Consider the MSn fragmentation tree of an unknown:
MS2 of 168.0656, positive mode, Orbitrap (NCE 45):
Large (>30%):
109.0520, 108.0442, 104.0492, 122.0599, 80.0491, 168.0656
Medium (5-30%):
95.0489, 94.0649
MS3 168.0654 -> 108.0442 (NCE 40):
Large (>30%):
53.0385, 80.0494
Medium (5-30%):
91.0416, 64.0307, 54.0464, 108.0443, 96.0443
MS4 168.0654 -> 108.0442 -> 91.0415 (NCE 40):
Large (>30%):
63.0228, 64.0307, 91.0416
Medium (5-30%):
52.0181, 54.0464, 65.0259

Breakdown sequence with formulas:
C8H10NO3+ -(C2H4O2)-> C6H6NO+ -(HO)-> C6H5N+
Adduct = [M+H]+
Formula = C8H9NO3
Smiles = O=C(O)CCc1ccc(=O)[nH]c1
